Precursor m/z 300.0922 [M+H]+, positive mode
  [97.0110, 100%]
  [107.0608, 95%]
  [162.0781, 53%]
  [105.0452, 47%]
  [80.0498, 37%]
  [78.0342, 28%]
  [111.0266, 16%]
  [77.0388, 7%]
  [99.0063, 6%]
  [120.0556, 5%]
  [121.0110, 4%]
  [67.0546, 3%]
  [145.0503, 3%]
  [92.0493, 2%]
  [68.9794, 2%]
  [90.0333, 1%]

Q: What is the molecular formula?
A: C14H13N5OS
Q: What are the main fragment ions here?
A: 162.0781 C7H8N5+, 121.0110 C7H5S+, 111.0266 C6H7S+, 97.0110 C5H5S+, 80.0498 C5H6N+, 78.0342 C5H4N+
Q: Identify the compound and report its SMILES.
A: O=C(CCc1ccsc1)Nc1nnc(-c2ccccn2)[nH]1
Q: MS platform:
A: Bruker timsTOF Pro 2
Q: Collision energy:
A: 60 eV
Q: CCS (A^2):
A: 169.4
